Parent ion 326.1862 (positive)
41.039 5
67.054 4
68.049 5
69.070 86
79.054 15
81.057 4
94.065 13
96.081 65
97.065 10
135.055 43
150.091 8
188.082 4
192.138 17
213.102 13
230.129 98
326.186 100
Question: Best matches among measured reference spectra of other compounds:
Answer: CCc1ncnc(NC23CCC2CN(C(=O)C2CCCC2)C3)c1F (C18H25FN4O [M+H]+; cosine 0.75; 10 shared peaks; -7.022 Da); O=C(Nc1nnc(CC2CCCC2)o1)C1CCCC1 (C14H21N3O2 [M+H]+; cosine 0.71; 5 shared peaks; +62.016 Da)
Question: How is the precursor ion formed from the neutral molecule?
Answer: [M+H]+
Question: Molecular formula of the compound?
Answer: C19H23N3O2
Question: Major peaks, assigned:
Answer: 230.129 C13H16N3O+; 96.081 C6H10N+; 69.070 C5H9+
Question: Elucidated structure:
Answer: O=C(C1CCCC1)N1CC2CCC2(Nc2nc3ccccc3o2)C1
Question: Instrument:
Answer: Orbitrap ID-X
Question: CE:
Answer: stepped or merged NCE 20/30/60
